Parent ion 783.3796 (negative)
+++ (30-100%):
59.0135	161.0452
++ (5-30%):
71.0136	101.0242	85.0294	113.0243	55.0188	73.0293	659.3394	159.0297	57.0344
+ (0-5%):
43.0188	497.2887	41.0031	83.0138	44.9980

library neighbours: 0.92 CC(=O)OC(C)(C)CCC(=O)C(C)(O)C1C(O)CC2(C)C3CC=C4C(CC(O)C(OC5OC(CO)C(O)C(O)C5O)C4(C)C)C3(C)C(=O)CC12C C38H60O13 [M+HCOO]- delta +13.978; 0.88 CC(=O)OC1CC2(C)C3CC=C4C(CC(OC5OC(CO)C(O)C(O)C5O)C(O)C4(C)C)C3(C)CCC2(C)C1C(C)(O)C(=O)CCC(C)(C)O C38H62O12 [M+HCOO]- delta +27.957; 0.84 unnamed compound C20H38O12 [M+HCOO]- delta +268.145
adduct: [M+HCOO]-
neutral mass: 738.3827
formula: C38H58O14
fragments: 161.0452 C6H9O5-; 71.0136 C3H3O2-; 59.0135 C2H3O2-
np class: Terpenoids > Steroids > Cardenolides
groups: ester, lactone, alcohol, methoxy, glycoside, steroid-type tetracycle
name: Urechitoxin
smiles: COC1CC(OC2CCC3(C)C(CCC4C3CCC3(C)C(C5=CC(=O)OC5)C(OC(C)=O)CC43O)C2)OC(C)C1OC1OC(CO)C(O)C(O)C1O
reported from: Pentalinon luteum, Nerium oleander
instrument: Orbitrap ID-X, MSn scans merged into one pseudo-MS2
collision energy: merged NCE 20/30/40/60
